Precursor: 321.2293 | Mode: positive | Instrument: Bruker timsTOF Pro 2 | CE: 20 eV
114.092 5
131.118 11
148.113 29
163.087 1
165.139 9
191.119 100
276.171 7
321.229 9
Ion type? [M+H]+
Anyone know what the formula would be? C17H28N4O2
SMILES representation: N(C(=O)NCCNC(=O)C(C)C)C(CN(C)C)c1ccccc1
